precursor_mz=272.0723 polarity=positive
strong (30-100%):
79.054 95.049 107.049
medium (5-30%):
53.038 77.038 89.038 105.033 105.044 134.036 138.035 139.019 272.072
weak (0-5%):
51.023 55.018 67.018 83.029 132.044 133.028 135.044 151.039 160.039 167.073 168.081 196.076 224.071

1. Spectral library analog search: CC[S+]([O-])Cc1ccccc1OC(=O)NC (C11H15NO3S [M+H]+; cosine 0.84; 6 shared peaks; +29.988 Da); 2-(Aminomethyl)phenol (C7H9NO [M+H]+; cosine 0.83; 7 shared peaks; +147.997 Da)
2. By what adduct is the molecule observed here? [M+H]+
3. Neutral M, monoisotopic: 271.0645
4. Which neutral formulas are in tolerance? C7H12ClF2N5O2 (+1.0 ppm), C15H10FNO3 (+2.0 ppm), C13H12F3NS (+2.8 ppm), C11H9N7S (+3.7 ppm), C7H14FN3O5S (+4.4 ppm); 16 CHNOPSFCl formulas within 5 ppm
5. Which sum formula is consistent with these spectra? C15H10FNO3
6. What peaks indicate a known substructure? 77.038 = phenyl
7. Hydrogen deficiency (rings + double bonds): 11
8. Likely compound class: Azoles / Oxazoles
9. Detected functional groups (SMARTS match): phenol; benzene ring; aryl fluoride
10. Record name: Prinaberel
11. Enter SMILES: C=Cc1cc(O)cc2nc(-c3ccc(O)c(F)c3)oc12
12. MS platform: Orbitrap ID-X
13. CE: 60% (normalized)
